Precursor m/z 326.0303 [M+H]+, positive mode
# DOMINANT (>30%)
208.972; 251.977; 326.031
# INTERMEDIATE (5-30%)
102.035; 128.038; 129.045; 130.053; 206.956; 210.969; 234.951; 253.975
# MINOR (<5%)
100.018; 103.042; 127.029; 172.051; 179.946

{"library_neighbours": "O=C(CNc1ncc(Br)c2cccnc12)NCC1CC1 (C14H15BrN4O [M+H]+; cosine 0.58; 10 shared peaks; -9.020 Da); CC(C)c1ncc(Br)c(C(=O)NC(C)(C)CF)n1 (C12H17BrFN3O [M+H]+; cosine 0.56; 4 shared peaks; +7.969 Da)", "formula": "C13H13BrFN3O", "smiles": "CC(C)(CF)NC(=O)c1cc(Br)c2nccnc2c1", "instrument": "Bruker timsTOF Pro 2", "collision_energy": "stepped 20/40/60 eV", "ccs": "166.3"}
